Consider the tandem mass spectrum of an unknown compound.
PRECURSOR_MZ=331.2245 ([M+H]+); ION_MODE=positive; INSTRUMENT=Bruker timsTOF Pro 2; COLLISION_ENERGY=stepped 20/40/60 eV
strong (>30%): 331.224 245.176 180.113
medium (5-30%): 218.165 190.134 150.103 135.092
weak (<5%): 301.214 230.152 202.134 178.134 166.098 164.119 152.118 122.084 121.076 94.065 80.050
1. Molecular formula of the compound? C17H26N6O
2. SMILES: CCc1cc(N2CCCC(c3nnc(CO)n3C)C2)nc(CC)n1
